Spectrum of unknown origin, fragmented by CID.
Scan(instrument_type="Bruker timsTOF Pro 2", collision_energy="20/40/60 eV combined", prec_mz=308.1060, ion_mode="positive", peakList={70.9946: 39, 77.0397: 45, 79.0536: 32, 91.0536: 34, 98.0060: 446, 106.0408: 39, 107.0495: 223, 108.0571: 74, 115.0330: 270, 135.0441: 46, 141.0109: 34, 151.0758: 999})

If [M+H]+ is correct, the neutral compound is 308.1060 - 1.0073 = 307.0987 Da.
Mass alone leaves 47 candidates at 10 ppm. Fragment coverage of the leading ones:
C14H17N3O3S -1.1 ppm, 100%
C11H15F2N3O5 +2.4 ppm, 100%
C9H12F3N7O2 -5.6 ppm, 100%
Although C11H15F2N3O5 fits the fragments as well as C14H17N3O3S does, the formula is C14H17N3O3S (-1.1 ppm, RDBE 8).
Observed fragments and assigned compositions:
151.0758 C9H11O2+, loss of C5H7N3OS
141.0109 C5H5N2OS+, loss of C9H13NO2
135.0441 C8H7O2+, loss of C6H11N3OS
115.0330 C4H7N2S+, loss of C10H11NO3
107.0495 C7H7O+, loss of C7H11N3O2S; hydroxybenzyl
98.0060 C4H4NS+, loss of C10H14N2O3
91.0536 C7H7+, loss of C7H11N3O3S; benzyl/tropylium
79.0536 C6H7+, loss of C8H11N3O3S
77.0397 C6H5+, loss of C8H13N3O3S; phenyl
Structural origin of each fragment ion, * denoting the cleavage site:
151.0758 *Cc1ccc(OC)c(OC)c1
141.0109 *C(=O)NCc1cscn1
135.0441 *c1ccc(OC)c(OC)c1
115.0330 *NCc1cscn1
The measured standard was 1-[(3,4-dimethoxyphenyl)methyl]-3-[(1,3-thiazol-4-yl)methyl]urea (C14H17N3O3S), SMILES COc1ccc(CNC(=O)NCc2cscn2)cc1OC.
